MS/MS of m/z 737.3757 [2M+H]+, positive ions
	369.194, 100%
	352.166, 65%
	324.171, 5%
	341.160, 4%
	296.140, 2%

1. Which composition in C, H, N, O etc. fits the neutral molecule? C20H24N4O3
2. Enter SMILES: NC(=O)c1ccc(NC(=O)c2coc(C3CCC3)n2)cc1N1CCCCC1
3. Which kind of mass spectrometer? Bruker timsTOF Pro 2
4. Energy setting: 20/40/60 eV combined
5. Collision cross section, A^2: 280.6
